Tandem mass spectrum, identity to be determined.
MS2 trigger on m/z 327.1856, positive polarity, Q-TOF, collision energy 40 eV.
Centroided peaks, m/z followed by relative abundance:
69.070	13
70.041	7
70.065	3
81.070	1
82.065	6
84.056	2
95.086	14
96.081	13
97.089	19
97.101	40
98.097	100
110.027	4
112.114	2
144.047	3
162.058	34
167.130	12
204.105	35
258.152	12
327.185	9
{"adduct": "[M+H]+", "formula": "C15H26N4O2S", "smiles": "O=S(=O)(CCC1CCCC1)N1CCCC(Cn2cncn2)C1"}
